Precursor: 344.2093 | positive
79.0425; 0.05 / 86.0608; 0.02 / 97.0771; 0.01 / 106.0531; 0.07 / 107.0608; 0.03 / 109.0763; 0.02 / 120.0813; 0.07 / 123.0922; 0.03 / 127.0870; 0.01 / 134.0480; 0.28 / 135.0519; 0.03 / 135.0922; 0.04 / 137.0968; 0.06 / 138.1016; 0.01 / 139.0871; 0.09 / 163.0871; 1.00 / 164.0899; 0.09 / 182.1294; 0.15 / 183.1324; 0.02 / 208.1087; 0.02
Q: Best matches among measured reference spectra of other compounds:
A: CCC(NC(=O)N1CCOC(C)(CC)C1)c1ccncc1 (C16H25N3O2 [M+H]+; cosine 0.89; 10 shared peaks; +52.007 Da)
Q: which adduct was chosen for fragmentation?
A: [M+H]+
Q: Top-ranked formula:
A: C18H25N5O2
Q: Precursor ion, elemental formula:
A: C18H26N5O2+
Q: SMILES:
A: CCC(NC(=O)N1CCOC(c2cnn(CC)c2)C1)c1ccncc1
Q: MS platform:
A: Bruker timsTOF Pro 2
Q: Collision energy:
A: 40 eV
Q: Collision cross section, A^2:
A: 183.4
